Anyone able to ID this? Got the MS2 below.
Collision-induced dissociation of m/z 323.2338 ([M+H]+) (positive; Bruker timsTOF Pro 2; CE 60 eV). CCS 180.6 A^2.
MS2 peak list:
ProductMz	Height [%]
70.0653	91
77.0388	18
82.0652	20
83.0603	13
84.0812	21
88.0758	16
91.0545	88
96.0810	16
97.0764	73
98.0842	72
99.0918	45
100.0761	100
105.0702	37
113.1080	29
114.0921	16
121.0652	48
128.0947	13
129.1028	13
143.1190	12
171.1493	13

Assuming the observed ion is [M+H]+, M is 323.2338 - 1.0073 = 322.2265 Da.
Entry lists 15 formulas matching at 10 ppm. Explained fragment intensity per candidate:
C11H30N8OS +0.6 ppm, 75%
C18H30N2O3 +2.7 ppm, 100%
C16H27FN6 -5.0 ppm, 75%
A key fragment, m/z 114.0921, matches C6H12NO+ derived from C18H30N2O3 and has no counterpart in C16H27FN6.
Fragment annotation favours C18H30N2O3, with a +2.7 ppm error and RDBE of 5.
Interpreting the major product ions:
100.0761 C5H10NO+, loss of C13H21NO2
98.0842 C5H10N2+, loss of C13H21O3
97.0764 C5H9N2+, loss of C13H22O3
91.0545 C7H7+, loss of C11H24N2O3; benzyl/tropylium
70.0653 C4H8N+, loss of C14H23NO3
Spectrum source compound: CC(C)c1ccccc1OCC(O)CN1CCN(CCO)CC1, C18H30N2O3.
